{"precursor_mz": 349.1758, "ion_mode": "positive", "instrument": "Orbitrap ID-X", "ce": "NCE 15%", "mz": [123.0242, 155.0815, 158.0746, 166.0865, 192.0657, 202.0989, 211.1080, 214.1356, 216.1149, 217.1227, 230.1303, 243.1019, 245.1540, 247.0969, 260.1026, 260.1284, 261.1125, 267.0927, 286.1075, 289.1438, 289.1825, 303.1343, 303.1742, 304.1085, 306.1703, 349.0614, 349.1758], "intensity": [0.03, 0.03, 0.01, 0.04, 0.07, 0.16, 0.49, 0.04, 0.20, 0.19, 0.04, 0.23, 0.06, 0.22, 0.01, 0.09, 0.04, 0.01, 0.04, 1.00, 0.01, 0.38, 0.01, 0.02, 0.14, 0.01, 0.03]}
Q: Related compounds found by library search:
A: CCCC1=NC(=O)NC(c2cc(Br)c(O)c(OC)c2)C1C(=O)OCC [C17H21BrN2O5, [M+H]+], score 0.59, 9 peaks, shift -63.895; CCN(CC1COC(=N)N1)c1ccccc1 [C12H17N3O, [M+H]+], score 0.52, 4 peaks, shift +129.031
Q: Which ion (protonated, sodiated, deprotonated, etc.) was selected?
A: [M+H]+
Q: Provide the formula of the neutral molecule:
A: C18H24N2O5
Q: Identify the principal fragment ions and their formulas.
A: 303.1343 C16H19N2O4+; 289.1438 C17H21O4+; 247.0969 C14H15O4+; 243.1019 C15H15O3+; 211.1080 C10H15N2O3+
Q: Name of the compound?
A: ethyl 4-(2,3-dimethoxyphenyl)-2-oxo-6-propyl-1,2,3,4-tetrahydropyrimidine-5-carboxylate
Q: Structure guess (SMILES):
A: CCCC1=C(C(=O)OCC)C(c2cccc(OC)c2OC)NC(=O)N1
